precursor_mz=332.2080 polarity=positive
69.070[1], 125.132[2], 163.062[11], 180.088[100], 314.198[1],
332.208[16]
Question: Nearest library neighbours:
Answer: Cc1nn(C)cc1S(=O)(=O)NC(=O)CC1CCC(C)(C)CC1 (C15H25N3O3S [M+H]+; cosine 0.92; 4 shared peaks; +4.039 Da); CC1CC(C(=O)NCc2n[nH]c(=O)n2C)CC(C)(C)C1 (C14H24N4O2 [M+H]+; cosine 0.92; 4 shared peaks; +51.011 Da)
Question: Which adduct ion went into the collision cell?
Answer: [M+H]+
Question: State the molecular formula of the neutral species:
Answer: C17H25N5O2
Question: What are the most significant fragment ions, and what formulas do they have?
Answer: 180.088 C7H10N5O+; 163.062 C7H7N4O+
Question: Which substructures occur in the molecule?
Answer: amide
Question: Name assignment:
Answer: (1r,4r)-N-(2-{8-oxo-7H,8H-[1,2,4]triazolo[4,3-a]pyrazin-3-yl}ethyl)-4-(propan-2-yl)cyclohexane-1-carboxamide
Question: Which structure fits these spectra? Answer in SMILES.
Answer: CC(C)C1CCC(C(=O)NCCc2nnc3c(=O)[nH]ccn23)CC1
Question: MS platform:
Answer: Orbitrap ID-X
Question: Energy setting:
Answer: NCE 20%
